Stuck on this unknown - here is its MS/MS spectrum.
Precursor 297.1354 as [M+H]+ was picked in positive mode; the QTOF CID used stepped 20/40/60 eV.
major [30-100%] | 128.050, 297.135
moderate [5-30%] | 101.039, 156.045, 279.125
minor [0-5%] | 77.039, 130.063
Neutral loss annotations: H2O (water) to 279.125
Which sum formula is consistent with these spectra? C16H16N4O2
Enter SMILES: O=C(Nc1ccn(CCOC)n1)c1nccc2ccccc12
